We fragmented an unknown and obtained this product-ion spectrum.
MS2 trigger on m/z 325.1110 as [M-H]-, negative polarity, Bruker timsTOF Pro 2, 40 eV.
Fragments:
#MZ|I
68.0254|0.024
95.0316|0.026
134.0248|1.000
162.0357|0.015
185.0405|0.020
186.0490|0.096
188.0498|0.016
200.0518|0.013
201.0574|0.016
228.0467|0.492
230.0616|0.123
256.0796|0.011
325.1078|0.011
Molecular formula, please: C17H15FN4O2. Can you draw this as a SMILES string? O=C(Nc1cccc(OCCn2cncn2)c1)c1ccc(F)cc1.
